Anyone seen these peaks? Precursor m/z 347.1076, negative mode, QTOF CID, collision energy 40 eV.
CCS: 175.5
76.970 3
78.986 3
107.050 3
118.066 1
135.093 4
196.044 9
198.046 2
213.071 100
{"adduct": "[M-H]-", "candidate_formulas": "C17H20N2O4S (+1.4 ppm), C10H14F6N6O (+4.4 ppm), C15H19F3N2O2S (+8.5 ppm); 92 CHNOPSFCl formulas within 10 ppm", "formula": "C17H20N2O4S", "fragments": "213.071 C9H13N2O2S-; 196.044 C9H10NO2S-; 135.093 C8H11N2-", "smiles": "c1cccc(NS(C)(=O)=O)c1C(C)NC(=O)Cc1cccc(O)c1"}
